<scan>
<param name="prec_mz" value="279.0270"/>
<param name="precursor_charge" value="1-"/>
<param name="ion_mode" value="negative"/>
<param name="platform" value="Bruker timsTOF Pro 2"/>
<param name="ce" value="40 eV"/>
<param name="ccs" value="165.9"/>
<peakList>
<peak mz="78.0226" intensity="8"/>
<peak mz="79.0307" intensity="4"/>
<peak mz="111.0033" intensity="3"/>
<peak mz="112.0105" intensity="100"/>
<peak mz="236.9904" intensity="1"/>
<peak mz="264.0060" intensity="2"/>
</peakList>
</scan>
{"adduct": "[M-H]-", "formula": "C12H12N2O2S2", "fragments": "112.0105 C4H4N2S-", "rdbe": "8", "groups": "amide; benzene ring; thiazole", "smiles": "Cc1cnc(NC(=O)c2ccc(S(C)=O)cc2)s1"}
